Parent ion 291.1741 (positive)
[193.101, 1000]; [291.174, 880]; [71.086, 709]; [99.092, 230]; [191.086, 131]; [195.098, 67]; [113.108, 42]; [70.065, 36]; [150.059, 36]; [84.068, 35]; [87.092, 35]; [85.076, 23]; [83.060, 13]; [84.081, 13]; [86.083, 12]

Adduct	[M+H]+
Candidate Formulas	C13H23F5O (-0.3 ppm), C21H22O (-0.8 ppm), C13H26N2O3S (+1.4 ppm), C13H23FN2O4 (+9.1 ppm); 14 CHNOPSFCl formulas within 10 ppm
Formula	C13H26N2O3S
Fragments	193.101 C7H17N2O2S+, 191.086 C7H15N2O2S+, 113.108 C6H13N2+, 99.092 C5H11N2+, 71.086 C5H11+
Groups	amide; sulfone; tertiary amine; piperazine
Smiles	O=S(C)(=O)CCN1CCN(C(=O)C(C)(C)CC)CC1
Instrument	Bruker timsTOF Pro 2
Collision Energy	20/40/60 eV combined
Ccs	171.0
